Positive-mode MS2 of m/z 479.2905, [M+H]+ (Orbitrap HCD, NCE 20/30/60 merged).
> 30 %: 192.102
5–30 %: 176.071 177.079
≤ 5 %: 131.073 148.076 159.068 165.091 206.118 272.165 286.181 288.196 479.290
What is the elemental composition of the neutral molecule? C29H38N2O4
Inferred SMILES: CCC1=C(CC2NCCc3cc(OC)c(OC)cc32)CC2c3cc(OC)c(OC)cc3CCN2C1
Name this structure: Dehydroemetine
